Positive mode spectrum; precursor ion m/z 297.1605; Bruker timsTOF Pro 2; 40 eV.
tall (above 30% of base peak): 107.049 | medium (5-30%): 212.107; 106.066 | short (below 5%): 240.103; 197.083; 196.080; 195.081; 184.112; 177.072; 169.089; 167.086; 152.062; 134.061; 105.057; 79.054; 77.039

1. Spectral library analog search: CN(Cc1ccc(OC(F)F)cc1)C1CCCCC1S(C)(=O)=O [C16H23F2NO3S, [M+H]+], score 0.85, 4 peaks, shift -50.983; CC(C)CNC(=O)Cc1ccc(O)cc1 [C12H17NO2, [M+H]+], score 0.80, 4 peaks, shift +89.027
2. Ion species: [M+H]+
3. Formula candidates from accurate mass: C12H26Cl2N4 (-0.8 ppm), C18H20N2O2 (+2.5 ppm), C10H25ClN6S (-6.0 ppm), C15H24N2O2S (-8.9 ppm), C12H25ClN2O4 (+9.9 ppm); 24 CHNOPSFCl formulas within 10 ppm
4. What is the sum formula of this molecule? C18H20N2O2
5. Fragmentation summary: 240.103 C15H14NO2+; 212.107 C14H14NO+; 197.083 C13H11NO+; 107.049 C7H7O+; 106.066 C7H8N+
6. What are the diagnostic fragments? 107.049 = hydroxybenzyl; 77.039 = phenyl
7. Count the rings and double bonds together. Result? 10
8. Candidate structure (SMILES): Cc1ccc(C(=O)NC2CC2)cc1NCc1ccc(O)cc1
